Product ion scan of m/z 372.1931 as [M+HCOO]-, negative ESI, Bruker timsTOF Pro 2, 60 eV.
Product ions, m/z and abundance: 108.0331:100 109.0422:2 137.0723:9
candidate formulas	C11H27ClFN7O (-0.2 ppm), C10H27FN7O2P (+0.3 ppm), C19H25N3O2 (+0.7 ppm); 27 CHNOPSFCl formulas within 10 ppm
formula	C19H25N3O2
fragments	137.0723 C7H9N2O-, 108.0331 C5H4N2O-
smiles	CCn1cc(NC(=O)NC(C)(C)CCc2ccccc2)ccc1=O
